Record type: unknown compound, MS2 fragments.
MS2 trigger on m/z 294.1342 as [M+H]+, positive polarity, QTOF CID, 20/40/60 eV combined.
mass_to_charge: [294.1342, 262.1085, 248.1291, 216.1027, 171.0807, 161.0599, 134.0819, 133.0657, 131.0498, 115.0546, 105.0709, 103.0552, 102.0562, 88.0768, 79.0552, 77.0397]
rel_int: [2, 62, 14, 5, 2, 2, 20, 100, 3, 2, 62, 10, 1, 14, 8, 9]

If [M+H]+ is correct, the neutral compound is 294.1342 - 1.0073 = 293.1269 Da.
Candidates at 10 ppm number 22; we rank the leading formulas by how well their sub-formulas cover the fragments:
C15H19NO5 +2.0 ppm, 100%
C8H16FN7O4 +7.3 ppm, 97%
C16H15N5O -2.5 ppm, 89%
Looks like C15H19NO5 is the answer: fragments fit, +2.0 ppm, RDBE 7.
Breaking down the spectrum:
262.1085 C14H16NO4+, loss of methanol (CH4O)
134.0819 C5H12NO3+, loss of C10H8O2
133.0657 C9H9O+, loss of C6H11NO4
105.0709 C8H9+, loss of C7H11NO5
88.0768 C4H10NO+, loss of C11H10O4
Everything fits COCCC(NC(=O)C1CCOc2ccccc21)C(=O)O, a C15H19NO5 molecule.
